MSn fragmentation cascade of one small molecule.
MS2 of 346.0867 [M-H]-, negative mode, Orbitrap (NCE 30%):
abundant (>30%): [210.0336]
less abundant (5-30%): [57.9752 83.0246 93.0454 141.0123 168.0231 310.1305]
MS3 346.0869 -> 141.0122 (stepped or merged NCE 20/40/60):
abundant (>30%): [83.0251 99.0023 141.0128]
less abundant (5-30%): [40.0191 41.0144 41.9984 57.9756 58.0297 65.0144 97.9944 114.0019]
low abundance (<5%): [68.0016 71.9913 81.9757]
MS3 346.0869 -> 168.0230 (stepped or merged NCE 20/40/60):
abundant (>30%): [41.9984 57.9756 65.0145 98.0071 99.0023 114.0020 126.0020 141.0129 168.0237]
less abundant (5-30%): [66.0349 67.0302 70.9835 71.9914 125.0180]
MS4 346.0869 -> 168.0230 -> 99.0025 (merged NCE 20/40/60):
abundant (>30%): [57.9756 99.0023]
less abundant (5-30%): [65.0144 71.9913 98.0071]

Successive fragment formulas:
C16H16N3O4S- -(C11H11NO3)-> C5H5N2OS-
C16H16N3O4S- -(C10H10O3)-> C6H6N3OS- -(C3H3NO)-> C3H3N2S-
{"formula": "C16H17N3O4S", "smiles": "COc1ccc2c(c1)OCCN(C(=O)c1csc(NC(C)=O)n1)C2"}
